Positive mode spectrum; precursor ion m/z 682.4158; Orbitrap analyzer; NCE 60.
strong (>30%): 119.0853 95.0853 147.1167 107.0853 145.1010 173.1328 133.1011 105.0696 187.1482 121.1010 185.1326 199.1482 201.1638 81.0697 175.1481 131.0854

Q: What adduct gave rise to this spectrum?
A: [M+NH4]+
Q: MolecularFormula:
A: C36H56O11
Q: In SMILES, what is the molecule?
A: CC1CCC2(C(=O)OC3OC(CO)C(O)C(O)C3O)CCC3(C)C(=CCC4C5(C)CCC(O)C(C)(C(=O)O)C5CCC43C)C2C1(C)O
Q: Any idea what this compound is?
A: Ilexsaponin A1
Q: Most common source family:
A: Aquifoliaceae
